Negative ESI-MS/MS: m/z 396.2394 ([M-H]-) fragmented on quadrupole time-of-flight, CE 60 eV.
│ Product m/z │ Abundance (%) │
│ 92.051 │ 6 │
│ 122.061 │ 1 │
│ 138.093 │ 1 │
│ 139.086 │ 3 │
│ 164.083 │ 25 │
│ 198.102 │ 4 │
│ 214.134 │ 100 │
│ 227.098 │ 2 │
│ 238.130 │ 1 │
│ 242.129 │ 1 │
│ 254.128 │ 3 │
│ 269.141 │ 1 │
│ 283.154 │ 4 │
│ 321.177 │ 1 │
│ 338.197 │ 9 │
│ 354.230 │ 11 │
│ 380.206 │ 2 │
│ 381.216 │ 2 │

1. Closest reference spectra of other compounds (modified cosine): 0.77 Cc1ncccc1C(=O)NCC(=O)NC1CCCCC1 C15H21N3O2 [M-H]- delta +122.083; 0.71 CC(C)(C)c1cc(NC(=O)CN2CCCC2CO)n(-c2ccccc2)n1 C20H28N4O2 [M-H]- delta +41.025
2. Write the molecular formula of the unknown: C22H31N5O2
3. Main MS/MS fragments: 354.230 C20H28N5O-, 214.134 C13H16N3-, 164.083 C8H10N3O-
4. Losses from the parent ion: C2H2O (ketene) to 354.230
5. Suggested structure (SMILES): CC(=O)NC1CCCN(CC(=O)Nc2cc(C(C)(C)C)nn2-c2ccccc2)C1
6. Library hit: N-(3-tert-butyl-1-phenyl-1H-pyrazol-5-yl)-2-(3-acetamidopiperidin-1-yl)acetamide
